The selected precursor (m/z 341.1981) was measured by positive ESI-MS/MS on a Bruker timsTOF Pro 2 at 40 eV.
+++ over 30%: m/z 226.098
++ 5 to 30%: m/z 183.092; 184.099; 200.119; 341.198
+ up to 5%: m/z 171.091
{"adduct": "[M+H]+", "formula": "C19H24N4O2", "fragments": "226.098 C13H12N3O+, 200.119 C12H14N3+, 184.099 C12H12N2+, 183.092 C12H11N2+", "groups": "aniline nitrogen; urea; benzene ring; pyridine", "smiles": "O=C(NCc1ccc(Nc2ccncc2)cc1)NCC1CCOCC1", "name": "3-[(oxan-4-yl)methyl]-1-({4-[(pyridin-4-yl)amino]phenyl}methyl)urea"}
